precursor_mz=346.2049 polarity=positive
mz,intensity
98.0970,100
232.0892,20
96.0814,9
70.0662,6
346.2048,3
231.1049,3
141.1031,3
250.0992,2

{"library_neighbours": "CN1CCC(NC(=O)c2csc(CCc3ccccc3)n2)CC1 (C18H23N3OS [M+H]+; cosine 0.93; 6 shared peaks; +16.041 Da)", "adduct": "[M+H]+", "candidate_formulas": "C15H25F2N5O2 (0.0 ppm), C16H29FN3O2P (-1.5 ppm), C18H24FN5O (+3.3 ppm), C21H23N5 (+6.6 ppm), C12H29F2N5O2S (-9.8 ppm); 25 CHNOPSFCl formulas within 10 ppm", "formula": "C18H24FN5O", "fragments": "232.0892 C12H11FN3O+; 231.1049 C12H12FN4+; 98.0970 C6H12N+; 96.0814 C6H10N+; 70.0662 C4H8N+", "smiles": "CCCc1nc(C(=O)NC2CCN(C)CC2)nn1-c1ccccc1F", "name": "1-(2-fluorophenyl)-N-(1-methylpiperidin-4-yl)-5-propyl-1H-1,2,4-triazole-3-carboxamide", "instrument": "Bruker timsTOF Pro 2", "collision_energy": "40 eV", "ccs": "190.9"}
